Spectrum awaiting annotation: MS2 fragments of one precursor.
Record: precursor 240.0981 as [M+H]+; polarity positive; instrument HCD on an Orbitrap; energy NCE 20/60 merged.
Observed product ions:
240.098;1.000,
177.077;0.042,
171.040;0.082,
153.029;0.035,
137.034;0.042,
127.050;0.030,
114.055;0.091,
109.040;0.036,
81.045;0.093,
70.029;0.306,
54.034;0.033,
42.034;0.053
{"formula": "C10H13N3O4", "smiles": "Cn1nc(C(=O)N2CCOCC2)cc1C(=O)O"}
